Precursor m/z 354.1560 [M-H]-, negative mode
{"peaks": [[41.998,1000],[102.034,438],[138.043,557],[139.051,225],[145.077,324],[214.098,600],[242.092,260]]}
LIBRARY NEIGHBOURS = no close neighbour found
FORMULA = C18H21N5O3
PRECURSOR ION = C18H20N5O3-
GROUPS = amide; imide; aniline nitrogen; nitrile; urea; benzene ring; piperidine
SMILES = CN1C(=O)NC2(CCN(C(=O)c3cc(C#N)cc(N(C)C)c3)CC2)C1=O
INSTRUMENT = Orbitrap ID-X
COLLISION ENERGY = 45% (normalized)
